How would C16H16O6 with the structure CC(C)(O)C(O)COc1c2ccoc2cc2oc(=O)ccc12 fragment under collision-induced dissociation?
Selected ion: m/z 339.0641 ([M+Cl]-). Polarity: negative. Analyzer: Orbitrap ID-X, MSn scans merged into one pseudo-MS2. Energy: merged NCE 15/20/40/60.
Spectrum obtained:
masses = [117.035,129.035,145.029,163.040,173.024,201.019,339.064]
heights = [35,2,14,6,12,100,11]
ann = ["","","","","C10H5O3-","C11H5O4-",""]
